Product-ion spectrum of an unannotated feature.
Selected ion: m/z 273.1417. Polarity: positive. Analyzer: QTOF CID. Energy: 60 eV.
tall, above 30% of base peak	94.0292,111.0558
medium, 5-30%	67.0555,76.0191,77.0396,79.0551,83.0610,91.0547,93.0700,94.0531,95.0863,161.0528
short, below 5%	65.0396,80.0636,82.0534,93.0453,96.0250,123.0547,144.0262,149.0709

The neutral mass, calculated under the [M+H]+ assumption, is 273.1417 - 1.0073 = 272.1344 Da.
Against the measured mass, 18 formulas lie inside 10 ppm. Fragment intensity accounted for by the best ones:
C13H18F2N2O2 +2.9 ppm, 100%
C13H21FN2OS -5.3 ppm, 100%
C16H17FN2O +7.1 ppm, 100%
While C13H18F2N2O2 and C16H17FN2O explain an equal share of the peaks, the assignment goes to C13H18F2N2O2 (+2.9 ppm, RDBE 5).
Subformula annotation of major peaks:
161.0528 C6H7F2N2O+, loss of C7H12O
111.0558 C5H7N2O+, loss of C8H12F2O
95.0863 C7H11+, loss of C6H8F2N2O2
94.0292 C5H4NO+, loss of C8H15F2NO
67.0555 C5H7+, loss of C8H12F2N2O2
The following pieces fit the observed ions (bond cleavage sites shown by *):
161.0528 *Nc1ccc(OC(F)F)cn1
111.0558 *Nc1ccc(O*)cn1
95.0863 *CC1(C)CCCC1*
94.0292 *Oc1ccc(*)nc1
Identified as CC1(CO)CCCC1Nc1ccc(OC(F)F)cn1 (molecular formula C13H18F2N2O2).
